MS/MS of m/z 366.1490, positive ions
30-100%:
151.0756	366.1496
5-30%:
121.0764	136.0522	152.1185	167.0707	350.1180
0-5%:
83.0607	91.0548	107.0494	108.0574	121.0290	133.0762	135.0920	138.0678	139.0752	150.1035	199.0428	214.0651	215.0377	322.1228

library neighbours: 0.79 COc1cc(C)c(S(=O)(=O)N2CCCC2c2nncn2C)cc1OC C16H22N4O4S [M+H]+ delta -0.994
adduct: [M+H]+
formula: C17H23N3O4S
smiles: COc1cc(C)c(S(=O)(=O)NCC2CCn3ccnc3C2)cc1OC
instrument: Bruker timsTOF Pro 2
collision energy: 40 eV
ccs: 185.3
